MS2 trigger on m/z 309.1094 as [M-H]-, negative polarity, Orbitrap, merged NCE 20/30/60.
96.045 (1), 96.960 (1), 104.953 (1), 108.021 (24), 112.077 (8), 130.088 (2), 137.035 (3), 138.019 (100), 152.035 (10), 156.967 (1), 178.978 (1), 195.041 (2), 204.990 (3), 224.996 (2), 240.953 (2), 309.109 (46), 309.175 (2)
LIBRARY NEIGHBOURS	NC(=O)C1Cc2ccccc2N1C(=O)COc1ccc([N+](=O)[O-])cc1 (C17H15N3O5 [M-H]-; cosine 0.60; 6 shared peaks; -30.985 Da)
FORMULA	C14H18N2O6
GROUPS	carboxylic acid, amide, nitro, benzene ring
SMILES	O(CC(=O)NC(C)(C)CCC(=O)O)c1ccc([N+](=O)[O-])cc1
